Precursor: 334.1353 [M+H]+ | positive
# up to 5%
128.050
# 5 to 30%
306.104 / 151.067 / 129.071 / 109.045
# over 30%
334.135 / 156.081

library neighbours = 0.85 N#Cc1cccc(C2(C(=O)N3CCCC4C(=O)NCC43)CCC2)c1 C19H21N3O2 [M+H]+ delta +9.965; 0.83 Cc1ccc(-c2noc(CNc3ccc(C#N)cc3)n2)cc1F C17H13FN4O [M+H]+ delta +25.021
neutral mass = 333.1277
candidate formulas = C20H16FN3O (+0.9 ppm), C12H23N5O2S2 (-3.9 ppm), C10H17F2N9S (-4.6 ppm), C11H23Cl2F2N5 (-5.5 ppm); 52 CHNOPSFCl formulas within 10 ppm
formula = C20H16FN3O
fragments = 306.104 C18H13FN3O+; 151.067 C8H8FN2+; 128.050 C9H6N+; 109.045 C7H6F+
neutral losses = C2H4 (ethylene) to 306.104
smiles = C1CCC1(c1cccc(C#N)c1)c1nc(Cc2cccc(F)c2)no1
instrument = Bruker timsTOF Pro 2
collision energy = 20 eV
ccs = 175.9
